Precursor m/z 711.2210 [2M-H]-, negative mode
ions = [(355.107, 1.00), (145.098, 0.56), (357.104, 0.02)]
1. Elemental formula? C16H21ClN2O5
2. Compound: 2-[2-(8-chloro-2,3-dihydro-1,4-benzodioxin-6-yl)-N-[2-(dimethylamino)ethyl]acetamido]acetic acid
3. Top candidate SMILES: CN(C)CCN(CC(=O)O)C(=O)Cc1cc(Cl)c2c(c1)OCCO2
4. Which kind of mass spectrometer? Bruker timsTOF Pro 2
5. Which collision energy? stepped 20/40/60 eV
6. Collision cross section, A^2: 250.0
